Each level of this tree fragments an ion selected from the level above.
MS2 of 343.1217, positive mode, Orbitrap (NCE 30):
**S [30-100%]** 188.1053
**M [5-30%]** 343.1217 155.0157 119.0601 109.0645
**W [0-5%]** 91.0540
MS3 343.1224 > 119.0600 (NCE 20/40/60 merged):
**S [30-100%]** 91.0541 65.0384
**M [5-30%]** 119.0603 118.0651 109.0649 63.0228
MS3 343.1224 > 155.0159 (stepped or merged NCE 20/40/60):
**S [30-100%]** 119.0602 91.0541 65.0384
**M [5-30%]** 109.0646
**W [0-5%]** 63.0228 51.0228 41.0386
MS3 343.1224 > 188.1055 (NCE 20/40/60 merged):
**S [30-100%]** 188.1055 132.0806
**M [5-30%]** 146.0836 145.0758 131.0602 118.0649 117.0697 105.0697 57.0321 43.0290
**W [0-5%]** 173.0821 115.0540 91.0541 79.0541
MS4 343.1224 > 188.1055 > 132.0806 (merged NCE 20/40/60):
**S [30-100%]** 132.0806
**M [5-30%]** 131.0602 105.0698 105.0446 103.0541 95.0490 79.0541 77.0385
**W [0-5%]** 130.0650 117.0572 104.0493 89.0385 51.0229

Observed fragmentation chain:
C17H19N4O2S+ -(C10H12N4)-> C7H7O2S+
C17H19N4O2S+ -(C7H7O2S)-> C10H12N4+
Adduct: [M+H]+
Formula: C17H18N4O2S
Smiles: Cc1ccc(S(=O)(=O)n2nc(-c3ccc(C)c(C)c3)nc2N)cc1
Name: 3-(3,4-DIMETHYLPHENYL)-1-(4-METHYLBENZENESULFONYL)-1H-1,2,4-TRIAZOL-5-AMINE
